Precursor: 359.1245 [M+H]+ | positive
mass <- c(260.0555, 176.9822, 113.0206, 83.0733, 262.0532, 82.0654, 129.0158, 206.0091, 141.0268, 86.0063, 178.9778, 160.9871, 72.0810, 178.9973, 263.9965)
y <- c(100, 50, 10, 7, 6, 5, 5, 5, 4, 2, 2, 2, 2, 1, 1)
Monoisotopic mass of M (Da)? 358.1163. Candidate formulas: C10H19F5N2O6 (+2.5 ppm), C16H20F2N2O3S (+2.7 ppm), C14H22F4N2S2 (+3.3 ppm); 98 CHNOPSFCl formulas within 10 ppm. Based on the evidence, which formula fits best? C16H20F2N2O3S. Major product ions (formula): 260.0555 C11H12F2NO2S+, 176.9822 C6H3F2O2S+, 113.0206 C6H3F2+. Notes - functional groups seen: amide; sulfonamide; benzene ring; piperidine; pyrrolidine; aryl fluoride. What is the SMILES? O=C(C1CCCCN1S(=O)(=O)c1cc(F)ccc1F)N1CCCC1. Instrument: Bruker timsTOF Pro 2. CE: 40 eV. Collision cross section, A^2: 172.9.
